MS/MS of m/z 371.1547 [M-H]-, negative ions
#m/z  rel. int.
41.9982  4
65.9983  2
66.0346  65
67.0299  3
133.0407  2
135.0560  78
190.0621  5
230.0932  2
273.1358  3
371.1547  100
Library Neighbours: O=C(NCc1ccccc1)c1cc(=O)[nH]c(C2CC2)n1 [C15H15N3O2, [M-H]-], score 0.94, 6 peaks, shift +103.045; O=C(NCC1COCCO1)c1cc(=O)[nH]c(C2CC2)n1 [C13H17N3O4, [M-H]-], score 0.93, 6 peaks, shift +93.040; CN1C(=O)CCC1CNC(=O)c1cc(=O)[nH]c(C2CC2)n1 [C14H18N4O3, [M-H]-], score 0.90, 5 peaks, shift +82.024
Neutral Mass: 372.1620
Formula: C19H24N4O2S
Diagnostic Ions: 41.9982 = cyanate
Smiles: O=C(NCC1CCN(Cc2cccs2)CC1)c1cc(=O)[nH]c(C2CC2)n1
Instrument: Orbitrap ID-X
Collision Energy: stepped or merged NCE 20/45/60
